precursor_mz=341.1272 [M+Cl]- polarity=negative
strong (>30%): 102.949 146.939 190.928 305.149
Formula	C16H22N2O4
Precursor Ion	C16H22ClN2O4-
Neutral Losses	ClH (hydrogen chloride) to 305.149
Class	Phenylpropanoids and polyketides > Cinnamic acids and derivatives > Hydroxycinnamic acids and derivatives
Groups	amide, phenol, methoxy, benzene ring
Smiles	C(=O)(C=Cc1ccc(O)c(OC)c1)NCCCCNC(C)=O
Instrument	Orbitrap ID-X
Collision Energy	stepped or merged NCE 15/20/60
